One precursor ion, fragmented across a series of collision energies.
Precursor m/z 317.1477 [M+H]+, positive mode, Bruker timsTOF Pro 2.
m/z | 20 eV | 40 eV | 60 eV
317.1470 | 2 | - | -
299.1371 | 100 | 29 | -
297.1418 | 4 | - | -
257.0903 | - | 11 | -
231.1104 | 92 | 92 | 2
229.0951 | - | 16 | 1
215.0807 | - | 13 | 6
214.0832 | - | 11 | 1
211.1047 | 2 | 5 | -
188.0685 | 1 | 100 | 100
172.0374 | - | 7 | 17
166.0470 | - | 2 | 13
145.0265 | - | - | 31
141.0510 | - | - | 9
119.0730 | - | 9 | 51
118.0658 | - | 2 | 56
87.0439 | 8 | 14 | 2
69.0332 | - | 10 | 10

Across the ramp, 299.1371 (C15H18F3N2O+) is the base peak at the low end and 188.0685 (C9H9F3N+) at the high end.
For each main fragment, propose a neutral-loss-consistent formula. 299.1371 C15H18F3N2O+, 257.0903 C12H12F3N2O+, 231.1104 C11H14F3N2+, 229.0951 C11H12F3N2+, 214.0832 C11H11F3N+, 188.0685 C9H9F3N+, 172.0374 C8H5F3N+, 145.0265 C7H4F3+
Determine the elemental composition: C15H19F3N2O2
Predicted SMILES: O=C(CCCO)N1CCN(c2ccc(C(F)(F)F)cc2)CC1
Title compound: 4-hydroxy-1-{4-[4-(trifluoromethyl)phenyl]piperazin-1-yl}butan-1-one
